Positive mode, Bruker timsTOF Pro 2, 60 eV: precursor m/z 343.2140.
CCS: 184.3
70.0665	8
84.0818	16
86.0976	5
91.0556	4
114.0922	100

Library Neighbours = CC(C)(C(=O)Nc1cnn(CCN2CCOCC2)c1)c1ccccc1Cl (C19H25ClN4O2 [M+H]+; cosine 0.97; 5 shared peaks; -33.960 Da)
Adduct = [M+H]+
Formula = C19H26N4O2
Fragments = 114.0922 C6H12NO+, 91.0556 C7H7+, 86.0976 C5H12N+, 84.0818 C5H10N+, 70.0665 C4H8N+
Smiles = CCC(C(=O)Nc1ccn(CCN2CCOCC2)n1)c1ccccc1
